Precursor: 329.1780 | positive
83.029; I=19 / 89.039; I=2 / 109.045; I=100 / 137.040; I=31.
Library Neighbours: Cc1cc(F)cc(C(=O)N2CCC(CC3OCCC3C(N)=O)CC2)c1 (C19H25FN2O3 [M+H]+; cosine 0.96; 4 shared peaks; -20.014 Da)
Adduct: [M+H]+
Formula: C18H21FN4O
Diagnostic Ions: 109.045 = fluorobenzyl
Smiles: Cc1ccc(C(=O)N2CCC(c3n[nH]c(C4CC4)n3)CC2)cc1F
Name: 4-(5-cyclopropyl-1H-1,2,4-triazol-3-yl)-1-(3-fluoro-4-methylbenzoyl)piperidine
Instrument: Bruker timsTOF Pro 2
Collision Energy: 60 eV
Ccs: 178.3
